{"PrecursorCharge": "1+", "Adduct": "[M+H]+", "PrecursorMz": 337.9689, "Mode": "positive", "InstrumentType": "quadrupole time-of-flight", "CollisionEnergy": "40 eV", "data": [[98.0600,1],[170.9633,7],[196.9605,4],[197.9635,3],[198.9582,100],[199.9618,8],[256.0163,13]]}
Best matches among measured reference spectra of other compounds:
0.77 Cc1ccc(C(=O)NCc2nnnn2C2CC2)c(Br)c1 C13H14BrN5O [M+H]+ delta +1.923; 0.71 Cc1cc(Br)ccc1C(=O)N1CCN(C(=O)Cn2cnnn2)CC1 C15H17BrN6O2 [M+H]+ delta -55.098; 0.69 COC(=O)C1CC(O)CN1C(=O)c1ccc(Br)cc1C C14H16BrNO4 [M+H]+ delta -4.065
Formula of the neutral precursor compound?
C10H12BrNO5S
Candidate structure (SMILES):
OC(=O)C(C)(O)CNS(=O)(=O)c1cccc(Br)c1
